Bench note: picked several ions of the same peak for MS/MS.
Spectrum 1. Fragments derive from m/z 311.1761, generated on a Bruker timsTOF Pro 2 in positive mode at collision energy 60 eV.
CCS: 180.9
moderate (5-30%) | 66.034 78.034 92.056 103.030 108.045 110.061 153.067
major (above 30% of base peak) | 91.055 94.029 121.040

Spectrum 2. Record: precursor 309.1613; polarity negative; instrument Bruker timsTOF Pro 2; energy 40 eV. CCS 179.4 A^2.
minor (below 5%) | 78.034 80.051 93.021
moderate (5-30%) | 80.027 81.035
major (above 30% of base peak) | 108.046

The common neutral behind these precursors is 310.1688 from 311.1761 as [M+H]+; 310.1686 from 309.1613 as [M-H]-.
{"formula": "C19H22N2O2", "fragments": "from the [M-H]- precursor, 108.046 C6H6NO-; 80.051 C5H6N-", "smiles": "C1CCC(C(NC(=O)c2cccc(=O)n2C)c2ccccc2)C1"}
